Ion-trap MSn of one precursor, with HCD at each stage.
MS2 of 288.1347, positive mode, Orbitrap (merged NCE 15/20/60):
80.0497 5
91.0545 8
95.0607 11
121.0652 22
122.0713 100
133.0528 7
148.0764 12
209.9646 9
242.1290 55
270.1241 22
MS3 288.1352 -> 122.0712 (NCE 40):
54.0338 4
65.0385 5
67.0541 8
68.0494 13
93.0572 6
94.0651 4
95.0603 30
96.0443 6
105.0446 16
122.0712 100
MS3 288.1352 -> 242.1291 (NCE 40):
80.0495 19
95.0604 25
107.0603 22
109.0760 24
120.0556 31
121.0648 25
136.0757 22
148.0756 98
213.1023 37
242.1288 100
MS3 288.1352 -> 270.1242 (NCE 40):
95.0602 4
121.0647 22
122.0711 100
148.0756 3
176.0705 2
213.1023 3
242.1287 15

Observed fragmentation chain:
C15H18N3O3+ -(C9H10O3)-> C6H8N3+
C15H18N3O3+ -(CH2O2)-> C14H16N3O+
C15H18N3O3+ -(H2O)-> C15H16N3O2+
ADDUCT: [M+H]+
FORMULA: C15H17N3O3
SMILES: COc1cccc(C(O)C(=O)N2CCc3cn[nH]c3C2)c1
